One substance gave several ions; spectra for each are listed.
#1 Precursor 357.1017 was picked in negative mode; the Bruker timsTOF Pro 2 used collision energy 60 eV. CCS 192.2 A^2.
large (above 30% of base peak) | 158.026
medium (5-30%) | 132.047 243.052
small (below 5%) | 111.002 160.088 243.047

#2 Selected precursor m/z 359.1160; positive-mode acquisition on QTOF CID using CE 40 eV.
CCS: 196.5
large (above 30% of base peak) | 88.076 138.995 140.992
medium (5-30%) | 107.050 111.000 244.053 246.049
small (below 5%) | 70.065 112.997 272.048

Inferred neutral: 358.1090 from 357.1017 as [M-H]-, 358.1087 from 359.1160 as [M+H]+
Question: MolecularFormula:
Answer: C19H19ClN2O3
Question: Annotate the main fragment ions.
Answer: from the [M+H]+ precursor, 244.053 C14H11ClNO+; 138.995 C7H4ClO+; 111.000 C6H4Cl+; 107.050 C7H7O+; 88.076 C4H10NO+
Question: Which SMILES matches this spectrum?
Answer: O=C(Nc1ccc(CC(=O)N2CCOCC2)cc1)c1cccc(Cl)c1
Question: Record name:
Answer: 3-chloro-N-{4-[2-(morpholin-4-yl)-2-oxoethyl]phenyl}benzamide
